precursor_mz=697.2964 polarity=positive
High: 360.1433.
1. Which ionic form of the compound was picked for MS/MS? [2M+Na]+
2. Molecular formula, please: C18H19N5O2
3. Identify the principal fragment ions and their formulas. 360.1433 C18H19N5NaO2+
4. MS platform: Bruker timsTOF Pro 2
5. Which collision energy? 40 eV
6. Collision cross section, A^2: 251.0
